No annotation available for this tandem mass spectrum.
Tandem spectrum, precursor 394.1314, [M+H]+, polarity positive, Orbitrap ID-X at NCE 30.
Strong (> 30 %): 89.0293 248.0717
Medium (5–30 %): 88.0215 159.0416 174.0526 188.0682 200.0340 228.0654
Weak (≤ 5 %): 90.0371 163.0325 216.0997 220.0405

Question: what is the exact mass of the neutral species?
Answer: 393.1235
Question: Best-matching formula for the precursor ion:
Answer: C18H19F3N5S+
Question: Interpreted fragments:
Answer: 248.0717 C11H13F3NS+, 228.0654 C11H12F2NS+, 188.0682 C9H9F3N+, 174.0526 C8H7F3N+, 159.0416 C8H6F3+, 89.0293 C3H7NS+, 88.0215 C3H6NS+
Question: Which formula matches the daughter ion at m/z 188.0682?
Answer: C9H9F3N+
Question: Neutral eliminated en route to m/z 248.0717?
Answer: C7H6N4
Question: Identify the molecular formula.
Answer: C18H18F3N5S
Question: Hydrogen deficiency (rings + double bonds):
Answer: 11
Question: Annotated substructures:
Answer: secondary amine; thioether; benzene ring; trifluoromethyl
Question: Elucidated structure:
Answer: FC(F)(F)c1ccccc1CNCCCSc1nnnn1-c1ccccc1
